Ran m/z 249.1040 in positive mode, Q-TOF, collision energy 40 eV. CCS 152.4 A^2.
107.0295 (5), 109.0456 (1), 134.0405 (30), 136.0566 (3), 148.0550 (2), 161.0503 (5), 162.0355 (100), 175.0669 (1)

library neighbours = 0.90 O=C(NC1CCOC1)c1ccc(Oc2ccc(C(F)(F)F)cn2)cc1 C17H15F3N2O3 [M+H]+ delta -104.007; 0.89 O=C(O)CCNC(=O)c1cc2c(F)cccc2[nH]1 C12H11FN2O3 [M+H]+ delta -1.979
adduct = [M+H]+
formula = C13H13FN2O2
smiles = O=C(NC1CCOC1)c1c[nH]c2cc(F)ccc12
name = 6-fluoro-N-(oxolan-3-yl)-1H-indole-3-carboxamide
